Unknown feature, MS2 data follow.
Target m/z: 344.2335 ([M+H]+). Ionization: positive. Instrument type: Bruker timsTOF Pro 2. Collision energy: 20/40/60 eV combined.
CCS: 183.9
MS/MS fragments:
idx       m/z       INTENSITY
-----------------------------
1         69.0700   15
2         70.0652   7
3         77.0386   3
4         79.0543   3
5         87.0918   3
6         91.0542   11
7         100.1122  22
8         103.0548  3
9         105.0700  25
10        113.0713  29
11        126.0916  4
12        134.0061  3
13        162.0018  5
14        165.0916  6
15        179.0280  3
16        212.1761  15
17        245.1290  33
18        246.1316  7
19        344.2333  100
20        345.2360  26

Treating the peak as [M+H]+ leaves a neutral of 344.2335 - 1.0073 = 343.2262 Da.
The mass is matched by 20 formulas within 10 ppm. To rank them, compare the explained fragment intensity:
C20H29N3O2 +0.7 ppm, 80%
C17H30FN3O3 -2.6 ppm, 64%
C17H33N3O2S -9.1 ppm, 64%
C13H26FN9O +5.2 ppm, 63%
C13H29N9S -1.3 ppm, 59%
Highest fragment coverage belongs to C20H29N3O2, which deviates by +0.7 ppm and has RDBE 8.
Major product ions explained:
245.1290 C14H17N2O2+, loss of C6H13N
212.1761 C11H22N3O+, loss of C9H8O
113.0713 C5H9N2O+, loss of C15H21NO
105.0700 C8H9+, loss of C12H21N3O2
100.1122 C6H14N+, loss of C14H16N2O2
Structural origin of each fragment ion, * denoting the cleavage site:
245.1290 *C(=O)NC1CCN(C(=O)CCc2ccccc2)C1
212.1761 *N1CCC(NC(=O)N(C)CC2CCC2)C1
105.0700 *CCc1ccccc1
100.1122 *N(C)CC1CCC1
ID: O=C(CCc1ccccc1)N1CCC(NC(=O)N(C)CC2CCC2)C1  FORMULA: C20H29N3O2
